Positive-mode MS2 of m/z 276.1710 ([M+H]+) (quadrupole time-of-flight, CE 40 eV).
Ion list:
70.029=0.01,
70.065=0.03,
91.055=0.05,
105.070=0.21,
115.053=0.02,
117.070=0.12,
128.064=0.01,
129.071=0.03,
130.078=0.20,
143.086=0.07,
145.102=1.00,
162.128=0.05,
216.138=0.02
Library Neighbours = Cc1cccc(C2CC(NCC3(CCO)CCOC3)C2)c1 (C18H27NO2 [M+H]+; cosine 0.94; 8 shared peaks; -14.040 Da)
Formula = C15H21N3O2
Diagnostic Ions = 91.055 = benzyl/tropylium, 70.065 = pyrrolinium (proline/pyrrolidine immonium)
Smiles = Cc1cccc(C2CCCN2C(=O)CCNC(N)=O)c1
